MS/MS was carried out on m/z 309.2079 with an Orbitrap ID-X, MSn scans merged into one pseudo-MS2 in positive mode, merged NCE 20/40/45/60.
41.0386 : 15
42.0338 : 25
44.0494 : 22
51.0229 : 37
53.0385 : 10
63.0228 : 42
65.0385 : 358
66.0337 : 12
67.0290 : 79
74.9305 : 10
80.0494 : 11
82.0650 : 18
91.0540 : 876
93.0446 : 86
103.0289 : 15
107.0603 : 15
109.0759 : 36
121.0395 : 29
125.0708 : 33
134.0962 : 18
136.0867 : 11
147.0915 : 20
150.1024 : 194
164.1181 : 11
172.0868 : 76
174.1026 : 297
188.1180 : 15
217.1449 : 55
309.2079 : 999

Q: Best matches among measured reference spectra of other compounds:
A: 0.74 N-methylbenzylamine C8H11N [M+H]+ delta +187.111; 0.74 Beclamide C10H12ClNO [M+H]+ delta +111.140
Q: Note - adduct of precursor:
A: [M+H]+
Q: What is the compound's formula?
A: C19H24N4
Q: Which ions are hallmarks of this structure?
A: 91.0540 = benzyl/tropylium
Q: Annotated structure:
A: Cc1cc(C)nc(N2CC3CN(Cc4ccccc4)CC3C2)n1
